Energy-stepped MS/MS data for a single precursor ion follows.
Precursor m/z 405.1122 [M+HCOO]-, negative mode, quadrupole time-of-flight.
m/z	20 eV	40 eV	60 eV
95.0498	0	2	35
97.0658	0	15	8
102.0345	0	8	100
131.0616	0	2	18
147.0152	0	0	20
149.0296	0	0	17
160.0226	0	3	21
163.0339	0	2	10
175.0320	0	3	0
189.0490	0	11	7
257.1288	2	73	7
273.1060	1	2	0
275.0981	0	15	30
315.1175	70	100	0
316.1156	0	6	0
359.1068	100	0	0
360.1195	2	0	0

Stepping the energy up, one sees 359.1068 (C18H19N2O4S-) lose its lead to 102.0345 (C7H4N-).
Fragment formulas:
359.1068 C18H19N2O4S-, 315.1175 C17H19N2O2S-, 189.0490 C10H9N2S-, 160.0226 C9H6NS-, 102.0345 C7H4N-, 97.0658 C6H9O-, 95.0498 C6H7O-
So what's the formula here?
C18H20N2O4S
Structure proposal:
O=C(O)c1csc(-c2cccc(CNC(=O)C3(O)CCCCC3)c2)n1
What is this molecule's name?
2-(3-{[(1-hydroxycyclohexyl)formamido]methyl}phenyl)-1,3-thiazole-4-carboxylic acid
